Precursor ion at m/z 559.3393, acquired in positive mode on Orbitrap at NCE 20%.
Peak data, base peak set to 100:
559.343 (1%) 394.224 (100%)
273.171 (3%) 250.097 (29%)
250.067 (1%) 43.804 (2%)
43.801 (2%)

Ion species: [M+H]+. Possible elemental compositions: C32H42N6O3 (+0.3 ppm), C26H56Cl2N4S2 (-0.6 ppm), C24H43F5N6O3 (+0.6 ppm), C29H54ClF3S2 (+2.3 ppm), C34H48F2O2S (-4.1 ppm); 107 CHNOPSFCl formulas within 5 ppm. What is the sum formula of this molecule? C32H42N6O3. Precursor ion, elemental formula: C32H43N6O3+. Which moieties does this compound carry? alcohol, tertiary amine, aniline nitrogen, benzene ring, pyridine, morpholine, imidazole. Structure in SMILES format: Cc1ccc(CCCO)c(NCc2ccc3nc(NCCCN4CCOCC4)n(Cc4nc(C)ccc4O)c3c2)c1.
